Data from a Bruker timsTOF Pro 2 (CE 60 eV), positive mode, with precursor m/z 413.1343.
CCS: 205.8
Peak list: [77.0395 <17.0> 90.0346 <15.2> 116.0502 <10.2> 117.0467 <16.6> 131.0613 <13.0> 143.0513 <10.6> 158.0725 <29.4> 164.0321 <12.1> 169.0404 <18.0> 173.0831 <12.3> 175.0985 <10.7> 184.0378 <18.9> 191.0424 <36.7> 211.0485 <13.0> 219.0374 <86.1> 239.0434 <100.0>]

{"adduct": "[M+H]+", "formula": "C20H15F3N6O", "smiles": "Cn1cnc(-c2ccc(NC(=O)c3cnn(-c4ccccc4)c3C(F)(F)F)cc2)n1"}
